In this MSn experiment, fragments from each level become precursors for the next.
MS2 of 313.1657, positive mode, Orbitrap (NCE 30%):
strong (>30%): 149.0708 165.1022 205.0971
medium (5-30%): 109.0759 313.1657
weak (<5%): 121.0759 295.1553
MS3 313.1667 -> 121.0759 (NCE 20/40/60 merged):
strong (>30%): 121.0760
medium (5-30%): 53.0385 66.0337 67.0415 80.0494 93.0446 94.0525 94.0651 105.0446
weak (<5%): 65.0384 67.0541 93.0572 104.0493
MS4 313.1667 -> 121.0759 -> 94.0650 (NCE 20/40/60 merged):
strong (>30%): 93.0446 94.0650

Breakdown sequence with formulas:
C17H21N4O2+ -(C10H12N2O2)-> C7H9N2+ -(CHN)-> C6H8N+
Which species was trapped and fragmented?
[M+H]+
Which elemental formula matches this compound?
C17H20N4O2
Molecular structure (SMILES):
c1nc2c(cc1OC)CCCN2C(=O)C1CC1c1ccnn1C
